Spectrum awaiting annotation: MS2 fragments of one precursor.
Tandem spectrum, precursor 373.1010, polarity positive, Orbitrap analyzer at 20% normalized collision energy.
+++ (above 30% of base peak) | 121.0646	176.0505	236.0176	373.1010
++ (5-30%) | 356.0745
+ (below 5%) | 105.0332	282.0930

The [M+H]+ assignment implies a neutral mass of 373.1010 - 1.0073 = 372.0937 Da.
73 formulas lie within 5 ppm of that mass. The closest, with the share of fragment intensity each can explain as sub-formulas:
C14H18ClFN6OS +0.5 ppm, 100%
C16H15F3N2O5 +1.1 ppm, 100%
C19H17FN2O3S -1.8 ppm, 100%
C12H14F2N8O2S +2.3 ppm, 100%
Coverage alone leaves C19H17FN2O3S and C16H15F3N2O5 tied. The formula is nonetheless C19H17FN2O3S (-1.8 ppm, RDBE 12).
Fragment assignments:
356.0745 C19H15FNO3S+, loss of ammonia (H3N)
236.0176 C11H7FNO2S+, loss of C8H11NO
121.0646 C8H9O+, loss of C11H9FN2O2S
Bond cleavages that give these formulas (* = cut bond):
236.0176 *C(=O)CSc1ncc(-c2ccc(F)cc2)o1
121.0646 *Cc1cccc(OC)c1
So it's COc1cccc(CNC(=O)CSc2ncc(-c3ccc(F)cc3)o2)c1, which fits C19H17FN2O3S.
